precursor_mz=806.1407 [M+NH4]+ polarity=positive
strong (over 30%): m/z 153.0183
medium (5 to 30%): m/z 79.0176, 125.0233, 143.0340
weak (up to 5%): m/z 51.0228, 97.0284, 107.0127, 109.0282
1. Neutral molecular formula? C34H28O22
2. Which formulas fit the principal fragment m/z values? 153.0183 C7H5O4+, 143.0340 C6H7O4+, 79.0176 C5H3O+
3. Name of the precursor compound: 1,3,4,6-Tetragalloylglucose
4. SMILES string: O=C(OCC1OC(OC(=O)c2cc(O)c(O)c(O)c2)C(O)C(OC(=O)c2cc(O)c(O)c(O)c2)C1OC(=O)c1cc(O)c(O)c(O)c1)c1cc(O)c(O)c(O)c1
5. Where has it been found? Euphorbia helioscopia, Euphorbia watanabei, Euphorbia maculata and others
6. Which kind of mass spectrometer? Orbitrap ID-X
7. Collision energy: 60% (normalized)
